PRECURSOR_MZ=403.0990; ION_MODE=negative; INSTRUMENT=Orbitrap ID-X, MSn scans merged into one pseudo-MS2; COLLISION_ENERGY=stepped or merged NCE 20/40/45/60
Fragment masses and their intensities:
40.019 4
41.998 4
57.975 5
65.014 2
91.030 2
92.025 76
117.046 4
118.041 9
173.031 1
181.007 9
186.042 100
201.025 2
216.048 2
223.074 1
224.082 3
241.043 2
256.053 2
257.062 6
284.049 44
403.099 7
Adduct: [M-H]-
Candidate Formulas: C10H25N6O5PS2 (-0.7 ppm), C25H21FS2 (-1.5 ppm), C20H16N6O2S (+1.8 ppm); 100 CHNOPSFCl formulas within 5 ppm
Formula: C20H16N6O2S
Precursor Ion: C20H15N6O2S-
Diagnostic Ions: 41.998 = cyanate
Smiles: Cc1sc(NC(=O)c2nccn3ccnc23)nc1-c1ccc2c(c1)CCC(=O)N2
